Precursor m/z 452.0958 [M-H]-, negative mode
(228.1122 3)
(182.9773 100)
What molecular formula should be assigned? C22H20ClN5O2S. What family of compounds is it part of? Indazoles. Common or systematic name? N~1~-(6-CHLORO-1,3-BENZOTHIAZOL-2-YL)-2-[3-(PIPERIDINOCARBONYL)-1H-INDAZOL-1-YL]ACETAMIDE. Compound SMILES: n1c(C(=O)N2CCCCC2)c2ccccc2n1CC(=O)Nc1nc2ccc(Cl)cc2s1. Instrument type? Orbitrap ID-X. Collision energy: NCE 60%.
